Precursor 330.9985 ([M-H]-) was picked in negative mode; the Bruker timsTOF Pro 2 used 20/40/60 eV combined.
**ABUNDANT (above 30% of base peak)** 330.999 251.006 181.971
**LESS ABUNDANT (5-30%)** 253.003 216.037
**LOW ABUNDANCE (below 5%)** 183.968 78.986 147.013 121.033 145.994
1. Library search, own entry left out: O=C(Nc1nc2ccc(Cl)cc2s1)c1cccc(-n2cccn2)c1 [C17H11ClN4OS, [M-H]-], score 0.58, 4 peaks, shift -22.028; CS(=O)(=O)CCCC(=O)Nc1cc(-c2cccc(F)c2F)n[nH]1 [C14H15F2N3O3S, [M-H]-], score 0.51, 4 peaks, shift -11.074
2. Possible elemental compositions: C12H13ClN2O3S2 (+0.5 ppm), C10H14Cl2O8 (-2.4 ppm), C9H11ClF2N2O5S (+3.8 ppm), C11H5F4N4O2P (-8.6 ppm), C9H8F4N2O5S (-9.7 ppm); 120 CHNOPSFCl formulas within 10 ppm
3. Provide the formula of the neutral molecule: C12H13ClN2O3S2
4. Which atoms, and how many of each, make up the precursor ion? C12H12ClN2O3S2-
5. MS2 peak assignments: 251.006 C11H8ClN2OS-, 216.037 C11H8N2OS-, 181.971 C7H3ClN2S-, 147.013 C5H7O3S-, 78.986 CH3O2S-
6. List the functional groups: amide, sulfone, benzene ring, thiazole, aryl chloride
7. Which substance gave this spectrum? N-(6-chloro-1,3-benzothiazol-2-yl)-2-methanesulfonyl-2-methylpropanamide
8. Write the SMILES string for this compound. CC(C)(C(=O)Nc1nc2ccc(Cl)cc2s1)S(C)(=O)=O
